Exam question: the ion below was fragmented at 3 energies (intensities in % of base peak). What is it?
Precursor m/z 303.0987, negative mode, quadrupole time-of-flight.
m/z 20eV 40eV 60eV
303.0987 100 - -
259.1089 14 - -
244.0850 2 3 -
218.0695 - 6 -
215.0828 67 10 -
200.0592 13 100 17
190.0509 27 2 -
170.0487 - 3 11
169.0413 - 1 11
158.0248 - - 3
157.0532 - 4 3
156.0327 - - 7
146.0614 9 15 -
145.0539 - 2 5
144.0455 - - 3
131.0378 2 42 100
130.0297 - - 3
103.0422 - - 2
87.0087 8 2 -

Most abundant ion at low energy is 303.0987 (C15H15N2O5-); at high energy it is 131.0378 (C8H5NO-).
ADDUCT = [M-H]-
FRAGMENTS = 259.1089 C14H15N2O3-; 215.0828 C12H11N2O2-; 200.0592 C11H8N2O2-; 170.0487 C10H6N2O-; 169.0413 C10H5N2O-; 146.0614 C9H8NO-; 131.0378 C8H5NO-
FORMULA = C15H16N2O5
SMILES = COc1ccc2[nH]c(C(=O)N3CCOC(C(=O)O)C3)cc2c1
